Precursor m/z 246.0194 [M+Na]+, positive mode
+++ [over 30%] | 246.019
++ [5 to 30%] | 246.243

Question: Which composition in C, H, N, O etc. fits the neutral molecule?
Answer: C10H9NO3S
Question: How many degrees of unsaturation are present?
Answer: 7
Question: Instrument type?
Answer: Orbitrap ID-X
Question: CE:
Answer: 20% (normalized)
